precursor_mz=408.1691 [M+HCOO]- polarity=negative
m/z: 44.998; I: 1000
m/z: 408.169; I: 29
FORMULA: C19H26ClN3O2
PRECURSOR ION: C20H27ClN3O4-
SMILES: Cn1cc(CCNC(=O)NC2CCC(CO)CC2)c2ccc(Cl)cc21
INSTRUMENT: Orbitrap ID-X
COLLISION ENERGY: NCE 15%
